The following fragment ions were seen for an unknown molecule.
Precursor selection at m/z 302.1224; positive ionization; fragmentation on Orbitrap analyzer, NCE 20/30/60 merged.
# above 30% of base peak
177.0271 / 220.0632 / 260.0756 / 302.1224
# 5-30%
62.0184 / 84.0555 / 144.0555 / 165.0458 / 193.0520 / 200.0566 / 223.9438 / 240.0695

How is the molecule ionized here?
[M+H]+
Formula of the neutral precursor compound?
C12H14F3N5O
What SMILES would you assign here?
Cc1[nH]nc(C(F)(F)F)c1C(=O)Nc1cnn(C(C)C)c1
